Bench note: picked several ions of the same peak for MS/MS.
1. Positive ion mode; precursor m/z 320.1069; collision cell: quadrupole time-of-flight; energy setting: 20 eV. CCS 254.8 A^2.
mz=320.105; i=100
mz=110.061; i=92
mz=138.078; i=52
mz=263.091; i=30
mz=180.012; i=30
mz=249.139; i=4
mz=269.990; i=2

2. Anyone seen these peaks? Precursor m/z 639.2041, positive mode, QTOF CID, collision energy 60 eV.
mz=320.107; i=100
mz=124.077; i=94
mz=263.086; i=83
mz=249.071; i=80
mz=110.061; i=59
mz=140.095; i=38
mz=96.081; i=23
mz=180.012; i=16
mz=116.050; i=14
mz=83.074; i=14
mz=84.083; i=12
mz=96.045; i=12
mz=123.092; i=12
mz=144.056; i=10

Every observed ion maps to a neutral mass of 319.0996 from 320.1069 as [M+H]+; 319.0984 from 639.2041 as [2M+H]+.
formula: C15H17N3O3S
fragments: from the [2M+H]+ precursor, 320.107 C15H18N3O3S+; 180.012 C8H6NO2S+; 124.077 C7H10NO+; 110.061 C6H8NO+; 96.081 C6H10N+
smiles: c1(C)cc(S(=O)(=O)N2CCCC3C(=O)NCC32)ccc1C#N
name: 4-{[(4aR,7aS)-5-oxo-octahydro-1H-pyrrolo[3,4-b]pyridin-1-yl]sulfonyl}-2-methylbenzonitrile
